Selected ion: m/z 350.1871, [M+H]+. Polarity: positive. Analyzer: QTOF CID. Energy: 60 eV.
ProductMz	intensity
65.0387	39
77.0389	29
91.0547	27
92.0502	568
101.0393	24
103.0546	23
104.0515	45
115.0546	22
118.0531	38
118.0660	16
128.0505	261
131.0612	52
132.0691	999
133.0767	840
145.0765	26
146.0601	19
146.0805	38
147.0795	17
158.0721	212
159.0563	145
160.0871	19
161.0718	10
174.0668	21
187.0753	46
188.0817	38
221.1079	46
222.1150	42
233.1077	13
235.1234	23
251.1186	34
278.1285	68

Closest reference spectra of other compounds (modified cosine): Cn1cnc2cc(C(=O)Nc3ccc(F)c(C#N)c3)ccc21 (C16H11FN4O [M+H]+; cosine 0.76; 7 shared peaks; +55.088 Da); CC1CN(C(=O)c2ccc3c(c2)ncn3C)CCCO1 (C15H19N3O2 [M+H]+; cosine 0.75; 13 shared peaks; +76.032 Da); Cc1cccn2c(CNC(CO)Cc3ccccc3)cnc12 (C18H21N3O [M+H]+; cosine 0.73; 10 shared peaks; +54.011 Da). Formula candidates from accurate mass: C21H23N3O2 (+2.3 ppm), C16H24ClN7 (+4.7 ppm), C13H28ClN7S (-4.9 ppm), C17H29ClFNO3 (-6.2 ppm), C17H19N9 (+10.0 ppm); 39 CHNOPSFCl formulas within 10 ppm. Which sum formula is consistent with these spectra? C21H23N3O2. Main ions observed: 133.0767 C8H9N2+, 132.0691 C8H8N2+, 92.0502 C6H6N+. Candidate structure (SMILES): Cc1ccc2ncc(C(=O)N3CC(c4ccccc4)OCC3(C)C)n2c1. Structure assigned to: 5,5-dimethyl-4-{6-methylimidazo[1,2-a]pyridine-3-carbonyl}-2-phenylmorpholine.
